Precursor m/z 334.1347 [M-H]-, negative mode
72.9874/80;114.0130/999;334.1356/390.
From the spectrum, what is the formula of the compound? C15H21N5O2S
What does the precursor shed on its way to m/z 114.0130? C12H16N2O2
Hydrogen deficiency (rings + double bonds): 8
What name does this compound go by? 1-[2-(dimethylamino)-2-(2-methoxyphenyl)ethyl]-3-(5-methyl-1,3,4-thiadiazol-2-yl)urea
Structure, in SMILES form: COc1ccccc1C(CNC(=O)Nc1nnc(C)s1)N(C)C
MS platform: Bruker timsTOF Pro 2
Which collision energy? stepped 20/40/60 eV
CCS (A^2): 182.0
